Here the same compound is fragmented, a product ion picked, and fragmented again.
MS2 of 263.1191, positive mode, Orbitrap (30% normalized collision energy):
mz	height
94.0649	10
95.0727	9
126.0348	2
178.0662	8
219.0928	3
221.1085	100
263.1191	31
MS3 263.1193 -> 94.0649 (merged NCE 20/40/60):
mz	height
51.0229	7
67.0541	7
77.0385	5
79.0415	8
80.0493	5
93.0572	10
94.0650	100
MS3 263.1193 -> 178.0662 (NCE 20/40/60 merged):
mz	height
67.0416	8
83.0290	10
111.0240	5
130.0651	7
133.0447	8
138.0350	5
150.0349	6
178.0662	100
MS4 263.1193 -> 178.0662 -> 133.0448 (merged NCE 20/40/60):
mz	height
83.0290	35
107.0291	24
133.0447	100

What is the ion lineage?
C14H16FN2O2+ -(C8H8FNO2)-> C6H8N+
C14H16FN2O2+ -(C4H7NO)-> C10H9FNO+ -(CH3NO)-> C9H6F+
Q: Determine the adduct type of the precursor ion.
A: [M+H]+
Q: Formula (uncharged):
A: C14H15FN2O2
Q: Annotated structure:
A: CC(=O)N1CCC(c2noc3ccc(F)cc23)CC1
